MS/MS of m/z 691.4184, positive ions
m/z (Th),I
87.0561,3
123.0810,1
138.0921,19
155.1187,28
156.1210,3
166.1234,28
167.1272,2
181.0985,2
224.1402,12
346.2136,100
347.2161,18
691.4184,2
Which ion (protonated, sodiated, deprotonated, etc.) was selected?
[2M+H]+
Formula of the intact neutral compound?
C19H27N3O3
Major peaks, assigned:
346.2136 C19H28N3O3+; 224.1402 C11H18N3O2+; 166.1234 C10H16NO+; 155.1187 C8H15N2O+; 138.0921 C8H12NO+
SMILES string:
Cc1cc(C)cc(OCCNC(=O)NC2CCC(=O)NC23CCC3)c1
Instrument:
Bruker timsTOF Pro 2
Collision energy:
stepped 20/40/60 eV
CCS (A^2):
259.4
